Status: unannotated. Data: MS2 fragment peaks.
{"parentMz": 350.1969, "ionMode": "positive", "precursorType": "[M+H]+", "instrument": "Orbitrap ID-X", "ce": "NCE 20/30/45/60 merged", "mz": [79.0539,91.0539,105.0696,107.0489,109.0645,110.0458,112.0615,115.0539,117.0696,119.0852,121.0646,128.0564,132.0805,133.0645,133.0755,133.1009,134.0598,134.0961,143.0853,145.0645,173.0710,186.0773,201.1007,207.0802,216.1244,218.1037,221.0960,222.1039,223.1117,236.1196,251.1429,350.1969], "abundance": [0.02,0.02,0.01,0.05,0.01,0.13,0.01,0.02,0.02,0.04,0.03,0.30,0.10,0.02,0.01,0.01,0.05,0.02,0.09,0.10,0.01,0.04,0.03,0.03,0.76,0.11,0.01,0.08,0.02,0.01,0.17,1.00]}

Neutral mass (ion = [M+H]+): 350.1969 - 1.0073 = 349.1896 Da.
Mass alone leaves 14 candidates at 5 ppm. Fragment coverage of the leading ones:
C20H23N5O -1.8 ppm, 100%
C12H25ClFN9 -2.6 ppm, 31%
C14H28ClF4N3 -3.3 ppm, 36%
C13H28N5O4P +5.0 ppm, 29%
Discriminating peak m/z 110.0458: C20H23N5O explains as C3H4N5+; C14H28ClF4N3 has no candidate.
Formula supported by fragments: C20H23N5O, -1.8 ppm, RDBE 12.
My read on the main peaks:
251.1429 C18H19O+, loss of C2H5N5
222.1039 C16H14O+, loss of C4H10N5
218.1037 C10H12N5O+, loss of C10H12
216.1244 C11H14N5+, loss of C9H10O
145.0645 C10H9O+, loss of C10H15N5
143.0853 C11H11+, loss of C9H13N5O
132.0805 C9H10N+, loss of C11H14N4O
110.0458 C3H4N5+, loss of C17H20O
107.0489 C7H7O+, loss of C13H17N5
Product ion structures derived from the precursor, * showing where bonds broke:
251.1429 *C(CC(*)c1ccccc1OC)c1ccc(CC)cc1
218.1037 *Nc1nc(N)nn1C(*)c1ccccc1OC
216.1244 *C(Nc1nc(N)nn1*)c1ccc(CC)cc1
132.0805 *NC(*)c1ccc(CC)cc1
The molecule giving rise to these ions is C1(c2ccc(CC)cc2)CC(c2ccccc2OC)n2nc(N)nc2N1 (C20H23N5O).
